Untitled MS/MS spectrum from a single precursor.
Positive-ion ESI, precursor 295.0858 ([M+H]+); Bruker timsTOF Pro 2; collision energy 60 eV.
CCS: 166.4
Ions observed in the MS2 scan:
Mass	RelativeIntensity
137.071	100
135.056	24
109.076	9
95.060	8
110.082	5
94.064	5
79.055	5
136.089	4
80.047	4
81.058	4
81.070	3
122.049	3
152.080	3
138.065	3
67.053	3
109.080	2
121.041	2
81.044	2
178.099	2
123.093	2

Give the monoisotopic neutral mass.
294.0787
What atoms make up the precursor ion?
C12H15N4O3S+
Interpreted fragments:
137.071 C7H9N2O+, 135.056 C7H7N2O+, 110.082 C6H10N2+, 109.076 C6H9N2+, 95.060 C5H7N2+
m/z 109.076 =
C6H9N2+
For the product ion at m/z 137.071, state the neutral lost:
C5H6N2O2S
Based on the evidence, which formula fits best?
C12H14N4O3S
rdbe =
8
Key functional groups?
carboxylic acid, amide, pyrazole, thiazole
Connectivity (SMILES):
C(=O)(O)c1csc(CNC(=O)c2c(C)nn(C)c2C)n1
